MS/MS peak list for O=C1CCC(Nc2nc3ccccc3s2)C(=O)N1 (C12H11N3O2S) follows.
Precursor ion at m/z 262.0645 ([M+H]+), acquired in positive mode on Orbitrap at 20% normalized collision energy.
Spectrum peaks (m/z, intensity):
151.032 0.930 <C7H7N2S+>
189.048 0.072 <C10H9N2S+>
217.043 0.874 <C11H9N2OS+>
234.069 0.072 <C11H12N3OS+>
235.053 0.024
245.038 0.120 <C12H9N2O2S+>
262.064 1.000 <C12H12N3O2S+>
